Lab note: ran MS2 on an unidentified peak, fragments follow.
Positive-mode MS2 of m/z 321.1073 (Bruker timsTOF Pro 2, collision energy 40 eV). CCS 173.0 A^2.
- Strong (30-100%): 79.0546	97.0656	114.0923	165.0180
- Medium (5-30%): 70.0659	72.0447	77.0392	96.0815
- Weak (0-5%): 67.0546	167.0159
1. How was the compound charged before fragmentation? [M+H]+
2. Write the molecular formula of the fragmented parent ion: C16H18FN2O2S+
3. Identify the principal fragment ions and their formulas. 165.0180 C9H6FS+, 114.0923 C6H12NO+, 79.0546 C6H7+
4. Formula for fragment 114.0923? C6H12NO+
5. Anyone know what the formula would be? C16H17FN2O2S
6. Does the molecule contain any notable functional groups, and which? urea; benzene ring; thiophene; aryl fluoride
7. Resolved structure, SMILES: O=C(NCc1cc2cc(F)ccc2s1)NC1CC2CCC1O2
